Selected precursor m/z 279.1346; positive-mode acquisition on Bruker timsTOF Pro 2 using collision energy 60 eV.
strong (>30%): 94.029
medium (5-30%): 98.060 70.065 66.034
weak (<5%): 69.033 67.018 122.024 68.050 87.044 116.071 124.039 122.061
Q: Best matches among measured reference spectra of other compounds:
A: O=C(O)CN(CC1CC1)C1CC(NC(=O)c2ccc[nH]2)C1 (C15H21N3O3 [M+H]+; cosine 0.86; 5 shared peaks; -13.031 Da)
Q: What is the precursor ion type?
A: [M+H]+
Q: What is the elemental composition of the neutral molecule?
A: C14H18N2O4
Q: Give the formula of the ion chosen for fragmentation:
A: C14H19N2O4+
Q: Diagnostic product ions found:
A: 70.065 = pyrrolinium (proline/pyrrolidine immonium)
Q: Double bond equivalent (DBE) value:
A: 7
Q: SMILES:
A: CC(C)Oc1cccnc1C(=O)N1CCC(C(=O)O)C1
